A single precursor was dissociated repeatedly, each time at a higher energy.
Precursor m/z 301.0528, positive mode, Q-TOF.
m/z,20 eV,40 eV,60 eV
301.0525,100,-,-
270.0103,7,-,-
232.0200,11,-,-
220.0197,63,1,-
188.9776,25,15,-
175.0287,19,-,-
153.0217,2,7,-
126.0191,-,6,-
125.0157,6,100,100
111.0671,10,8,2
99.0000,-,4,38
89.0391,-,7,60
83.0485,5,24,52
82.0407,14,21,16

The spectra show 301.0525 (C11H14ClN4O2S+) as the strongest signal at low energy, with 125.0157 (C7H6Cl+) taking its place at high energy.
Adduct:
[M+H]+
Main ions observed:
232.0200 C9H11ClNO2S+; 220.0197 C8H11ClNO2S+; 188.9776 C7H6ClO2S+; 175.0287 C4H7N4O2S+; 125.0157 C7H6Cl+; 111.0671 C4H7N4+; 89.0391 C7H5+; 82.0407 C3H4N3+
Neutral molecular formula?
C11H13ClN4O2S
What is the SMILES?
Cc1cccc(S(=O)(=O)N(C)Cc2nnc[nH]2)c1Cl
